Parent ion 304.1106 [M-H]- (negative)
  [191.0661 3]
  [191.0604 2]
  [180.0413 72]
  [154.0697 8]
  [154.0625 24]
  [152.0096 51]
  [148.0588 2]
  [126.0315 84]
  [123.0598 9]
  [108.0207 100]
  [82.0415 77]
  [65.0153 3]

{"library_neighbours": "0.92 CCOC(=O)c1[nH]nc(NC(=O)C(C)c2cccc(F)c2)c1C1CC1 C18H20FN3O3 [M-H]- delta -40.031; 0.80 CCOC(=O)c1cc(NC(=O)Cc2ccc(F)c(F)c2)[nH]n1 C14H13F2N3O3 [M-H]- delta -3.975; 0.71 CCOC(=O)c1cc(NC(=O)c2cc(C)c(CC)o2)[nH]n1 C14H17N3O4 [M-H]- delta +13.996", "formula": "C15H16FN3O3", "rdbe": "9", "smiles": "O=C(Nc1cc(C(=O)OCC)n[nH]1)C(C)c1cccc(F)c1", "name": "ethyl 5-[2-(3-fluorophenyl)propanamido]-1H-pyrazole-3-carboxylate", "instrument": "Bruker timsTOF Pro 2", "collision_energy": "40 eV", "ccs": "177.6"}
